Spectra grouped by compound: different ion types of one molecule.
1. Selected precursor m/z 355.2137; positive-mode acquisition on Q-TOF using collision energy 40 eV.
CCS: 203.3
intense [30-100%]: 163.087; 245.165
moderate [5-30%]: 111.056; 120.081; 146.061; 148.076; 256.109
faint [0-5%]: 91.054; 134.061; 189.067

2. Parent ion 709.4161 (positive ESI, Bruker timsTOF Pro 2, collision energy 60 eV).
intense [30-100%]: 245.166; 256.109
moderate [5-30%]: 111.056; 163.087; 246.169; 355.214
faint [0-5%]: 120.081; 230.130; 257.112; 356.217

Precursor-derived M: 354.2064 from 355.2137 as [M+H]+, 354.2044 from 709.4161 as [2M+H]+.
Give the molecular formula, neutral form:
C20H26N4O2
Note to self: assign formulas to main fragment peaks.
from the [2M+H]+ precursor, 355.214 C20H27N4O2+; 256.109 C14H14N3O2+; 245.166 C15H21N2O+; 163.087 C9H11N2O+; 111.056 C5H7N2O+
Assigned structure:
Cc1cc(C(=O)NC2CCCCC2)ccc1NCc1nnc(C2CC2)o1
Which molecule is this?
N-cyclohexyl-4-{[(5-cyclopropyl-1,3,4-oxadiazol-2-yl)methyl]amino}-3-methylbenzamide
